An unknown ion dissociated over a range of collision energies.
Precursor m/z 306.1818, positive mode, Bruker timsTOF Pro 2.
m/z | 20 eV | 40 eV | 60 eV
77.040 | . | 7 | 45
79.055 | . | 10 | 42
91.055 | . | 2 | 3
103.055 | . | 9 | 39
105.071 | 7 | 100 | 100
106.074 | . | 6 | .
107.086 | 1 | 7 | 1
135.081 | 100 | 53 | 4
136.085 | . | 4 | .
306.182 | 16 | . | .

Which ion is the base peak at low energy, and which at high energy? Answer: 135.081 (C9H11O+) and 105.071 (C8H9+), respectively.
{"adduct": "[M+H]+", "fragments": "135.081 C9H11O+, 105.071 C8H9+, 103.055 C8H7+, 79.055 C6H7+, 77.040 C6H5+", "formula": "C16H23N3O3", "smiles": "N1(C(=O)CN(C)Cc2cc(C)ccc2OC)CCNC(=O)C1"}
